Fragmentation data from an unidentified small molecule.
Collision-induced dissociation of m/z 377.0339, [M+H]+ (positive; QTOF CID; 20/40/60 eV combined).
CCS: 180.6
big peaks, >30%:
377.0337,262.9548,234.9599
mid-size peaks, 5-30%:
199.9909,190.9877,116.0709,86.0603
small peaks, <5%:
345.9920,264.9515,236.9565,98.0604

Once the [M+H]+ adduct is accounted for, M = 377.0339 - 1.0073 = 376.0266 Da.
Accurate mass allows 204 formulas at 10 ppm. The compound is C15H12ClF3N2O2S (+1.6 ppm, 9 rings plus double bonds).
Interpreting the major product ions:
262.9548 C10H3ClF3OS+, loss of C5H10N2O
234.9599 C9H3ClF3S+, loss of C6H10N2O2
86.0603 C4H8NO+, loss of C11H5ClF3NOS
Formula C15H12ClF3N2O2S - structure CNC(=O)C1CN(C(=O)c2sc3cc(C(F)(F)F)ccc3c2Cl)C1.
